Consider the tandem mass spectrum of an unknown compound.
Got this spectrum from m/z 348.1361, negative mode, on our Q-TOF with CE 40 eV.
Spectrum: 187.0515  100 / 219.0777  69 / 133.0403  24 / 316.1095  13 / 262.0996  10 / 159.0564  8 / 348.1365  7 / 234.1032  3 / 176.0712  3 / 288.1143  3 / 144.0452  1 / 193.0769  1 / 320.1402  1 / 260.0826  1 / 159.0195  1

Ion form [M-H]-; neutral M computed as 348.1361 + 1.0073 = 349.1434.
We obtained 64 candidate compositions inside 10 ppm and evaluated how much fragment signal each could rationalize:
C13H19N9OS +0.1 ppm, 99%
C20H19N3O3 +2.1 ppm, 100%
C14H20N7O2P +5.1 ppm, 100%
Tie-break: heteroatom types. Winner C20H19N3O3 (+2.1 ppm, RDBE 13); runner-up C14H20N7O2P needs more element kinds.
Explaining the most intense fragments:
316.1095 C19H14N3O2-, loss of methanol (CH4O)
262.0996 C16H12N3O-, loss of C4H6O2
219.0777 C11H11N2O3-, loss of C9H7N
187.0515 C10H7N2O2-, loss of C10H11NO
133.0403 C7H5N2O-, loss of C13H13NO2
Assigned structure COC(C)C(=O)Nc1cccc(NC(=O)c2ccc3ccccc3n2)c1; molecular formula C20H19N3O3.
